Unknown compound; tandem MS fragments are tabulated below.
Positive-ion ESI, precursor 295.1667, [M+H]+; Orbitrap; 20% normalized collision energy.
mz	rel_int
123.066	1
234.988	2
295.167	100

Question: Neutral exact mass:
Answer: 294.1593
Question: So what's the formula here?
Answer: C16H18N6
Question: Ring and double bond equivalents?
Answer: 11
Question: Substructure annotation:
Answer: benzene ring; pyrimidine
Question: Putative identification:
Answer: N-[(4-aminopyrimidin-2-yl)methyl]-6-(propan-2-yl)quinazolin-4-amine
Question: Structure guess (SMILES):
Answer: CC(C)c1ccc2ncnc(NCc3nccc(N)n3)c2c1
